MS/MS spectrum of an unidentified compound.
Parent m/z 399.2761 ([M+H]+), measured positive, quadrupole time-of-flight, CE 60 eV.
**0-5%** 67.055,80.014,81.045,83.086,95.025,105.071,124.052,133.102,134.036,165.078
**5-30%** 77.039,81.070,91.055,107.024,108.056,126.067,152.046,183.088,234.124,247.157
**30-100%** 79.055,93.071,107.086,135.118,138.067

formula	C23H34N4O2
smiles	CN(C(=O)c1cnn(CC(=O)NC2CCCCC2)c1)C1C2CC3CC(C2)CC1C3
name	N-(adamantan-2-yl)-1-[(cyclohexylcarbamoyl)methyl]-N-methyl-1H-pyrazole-4-carboxamide
